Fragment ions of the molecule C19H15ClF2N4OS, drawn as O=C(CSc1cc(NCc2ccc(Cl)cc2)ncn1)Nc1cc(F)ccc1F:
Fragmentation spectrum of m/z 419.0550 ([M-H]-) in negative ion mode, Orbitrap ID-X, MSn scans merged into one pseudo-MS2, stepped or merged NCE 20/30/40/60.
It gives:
mz,intensity,formula
65.014,289,
73.008,115,C6H-
93.015,48,C6H2F-
113.021,35,C6H3F2-
116.980,104,
125.005,45,
128.031,35,
136.987,176,
137.989,179,
156.993,127,
165.000,83,
173.039,183,
184.988,143,C8H3F2OS-
218.049,67,C11H9ClN3-
233.060,55,
234.044,178,
262.021,76,C12H9ClN3S-
290.016,999,C13H9ClN3OS-
345.072,134,
419.056,37,C19H14ClF2N4OS-
